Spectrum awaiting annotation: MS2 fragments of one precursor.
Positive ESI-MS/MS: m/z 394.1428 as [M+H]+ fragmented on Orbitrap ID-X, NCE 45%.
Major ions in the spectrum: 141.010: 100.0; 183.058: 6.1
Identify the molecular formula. C21H20ClN5O
Structural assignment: CC(C)Oc1cc(Cl)ccc1CNc1cc(-c2ccccc2)nc2ncnn12
